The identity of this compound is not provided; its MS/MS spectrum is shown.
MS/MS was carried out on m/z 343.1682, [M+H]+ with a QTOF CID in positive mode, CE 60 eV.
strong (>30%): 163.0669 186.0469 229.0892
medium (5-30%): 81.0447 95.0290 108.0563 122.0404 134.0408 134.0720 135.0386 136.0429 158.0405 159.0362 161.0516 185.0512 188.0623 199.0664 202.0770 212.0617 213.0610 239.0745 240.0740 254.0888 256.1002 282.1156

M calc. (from [M+H]+): 343.1682 - 1.0073 = 342.1609 Da
Against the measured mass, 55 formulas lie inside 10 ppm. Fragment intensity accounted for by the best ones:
C16H26N2O4S -1.2 ppm, 72%
C11H27ClN6O2S +1.3 ppm, 84%
C17H19FN6O +1.4 ppm, 98%
C9H26N8O2S2 -3.2 ppm, 71%
Best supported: C17H19FN6O, mass error +1.4 ppm, RDBE 11.
Fragment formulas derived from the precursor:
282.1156 C15H13FN5+, loss of C2H7NO
256.1002 C13H11FN5+, loss of C4H9NO
239.0745 C13H8FN4+, loss of C4H12N2O
95.0290 C6H4F+, loss of C11H16N6O
81.0447 C4H5N2+, loss of C13H15FN4O
Fragment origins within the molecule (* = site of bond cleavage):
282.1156 *CCN(CC*)c1ncnc2c1cnn2-c1ccc(F)cc1
95.0290 *c1ccc(F)cc1
81.0447 *N1CCN(*)CC1
The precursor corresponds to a C17H19FN6O species with structure OCCN1CCN(c2ncnc3c2cnn3-c2ccc(F)cc2)CC1.
Remember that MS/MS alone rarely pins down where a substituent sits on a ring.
